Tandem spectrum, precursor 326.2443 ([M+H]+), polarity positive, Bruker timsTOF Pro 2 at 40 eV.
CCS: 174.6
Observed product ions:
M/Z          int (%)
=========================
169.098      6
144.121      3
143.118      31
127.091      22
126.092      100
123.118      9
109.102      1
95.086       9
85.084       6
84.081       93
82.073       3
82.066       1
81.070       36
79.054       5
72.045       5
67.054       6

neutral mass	325.2365
precursor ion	C17H32N3O3+
fragments	126.092 C7H12NO+, 84.081 C5H10N+, 81.070 C6H9+
diagnostic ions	84.081 = tetrahydropyridinium (piperidine type)
formula	C17H31N3O3
rdbe	4
groups	amide, alcohol, urea, piperidine
smiles	CC(=O)N1CCC(NC(=O)NCC2(C(C)CCO)CCC2)CC1
